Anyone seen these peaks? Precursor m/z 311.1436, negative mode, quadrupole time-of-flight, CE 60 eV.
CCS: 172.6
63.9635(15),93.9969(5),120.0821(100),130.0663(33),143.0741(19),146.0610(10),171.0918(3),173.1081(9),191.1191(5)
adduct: [M-H]-
formula: C15H24N2O3S
fragments: 191.1191 C11H15N2O-, 173.1081 C11H13N2-, 146.0610 C9H8NO-, 143.0741 C10H9N-, 130.0663 C9H8N-, 120.0821 C8H10N-, 93.9969 CH4NO2S-, 63.9635 O2S-
rdbe: 5
groups: amide; sulfonamide; benzene ring
smiles: CCCCS(=O)(=O)N(C)CC(=O)Nc1c(C)cccc1C
